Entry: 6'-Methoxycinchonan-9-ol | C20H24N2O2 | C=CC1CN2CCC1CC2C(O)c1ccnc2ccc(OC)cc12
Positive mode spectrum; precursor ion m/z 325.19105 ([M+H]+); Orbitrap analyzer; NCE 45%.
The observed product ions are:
# 30-100%
79.05421,81.06988,160.07592,172.07598,184.07607,186.09176,307.18105,325.19131
